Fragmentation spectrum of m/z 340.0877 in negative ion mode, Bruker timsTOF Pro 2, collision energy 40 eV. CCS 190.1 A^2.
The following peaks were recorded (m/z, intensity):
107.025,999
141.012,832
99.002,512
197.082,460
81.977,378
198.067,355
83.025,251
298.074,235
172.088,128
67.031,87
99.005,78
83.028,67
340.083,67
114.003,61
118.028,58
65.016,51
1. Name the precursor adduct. [M-H]-
2. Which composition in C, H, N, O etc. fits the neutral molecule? C16H15N5O2S
3. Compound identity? 2-acetamido-N-{3-[(1H-imidazol-1-yl)methyl]phenyl}-1,3-thiazole-4-carboxamide
4. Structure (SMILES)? CC(=O)Nc1nc(C(=O)Nc2cccc(Cn3ccnc3)c2)cs1
